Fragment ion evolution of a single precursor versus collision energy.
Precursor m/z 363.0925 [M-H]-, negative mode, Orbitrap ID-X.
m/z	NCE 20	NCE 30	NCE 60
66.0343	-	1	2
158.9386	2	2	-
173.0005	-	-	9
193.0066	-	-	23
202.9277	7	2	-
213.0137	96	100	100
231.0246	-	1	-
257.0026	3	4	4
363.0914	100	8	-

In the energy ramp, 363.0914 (C16H13F6N2O-) starts as the base peak and 213.0137 (C8H3F6-) ends as it.
1. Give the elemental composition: C16H14F6N2O
2. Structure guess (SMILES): O=C(NCCCn1cccc1)c1cc(C(F)(F)F)cc(C(F)(F)F)c1
